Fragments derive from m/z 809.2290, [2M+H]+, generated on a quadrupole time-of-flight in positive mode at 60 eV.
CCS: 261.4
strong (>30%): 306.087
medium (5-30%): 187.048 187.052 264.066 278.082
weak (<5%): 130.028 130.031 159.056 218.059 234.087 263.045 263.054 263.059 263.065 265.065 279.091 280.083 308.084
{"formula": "C19H15F3N4O3", "fragments": "187.048 C8H6F3N2+", "smiles": "Cn1nc(C(=O)Nc2ccccc2C(=O)NCC(F)(F)F)c2ccccc2c1=O", "name": "3-methyl-4-oxo-N-{2-[(2,2,2-trifluoroethyl)carbamoyl]phenyl}-3,4-dihydrophthalazine-1-carboxamide"}
